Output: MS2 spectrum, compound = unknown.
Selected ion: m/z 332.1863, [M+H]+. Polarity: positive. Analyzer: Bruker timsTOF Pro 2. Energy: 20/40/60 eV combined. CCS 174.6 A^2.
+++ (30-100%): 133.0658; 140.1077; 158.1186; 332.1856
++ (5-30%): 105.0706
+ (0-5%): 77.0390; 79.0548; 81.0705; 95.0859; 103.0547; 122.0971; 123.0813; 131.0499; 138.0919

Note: [M+H]+ assumed; M = 332.1863 - 1.0073 = 331.1790 Da.
26 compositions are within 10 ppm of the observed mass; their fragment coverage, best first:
C19H25NO4 +2.0 ppm, 100%
C12H25N7O2S -0.1 ppm, 98%
C13H26N5O3P +5.1 ppm, 98%
Taking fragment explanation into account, C19H25NO4 ranks highest (+2.0 ppm; RDBE 8).
Fragments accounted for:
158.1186 C8H16NO2+, loss of C11H10O2
140.1077 C8H14NO+, loss of C11H12O3
133.0658 C9H9O+, loss of C10H17NO3
131.0499 C9H7O+, loss of C10H19NO3
105.0706 C8H9+, loss of C11H17NO4
103.0547 C8H7+, loss of C11H19NO4
In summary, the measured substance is O=C(O)CCC1CCCCN1C(=O)CC1CCOc2ccccc21, of composition C19H25NO4.
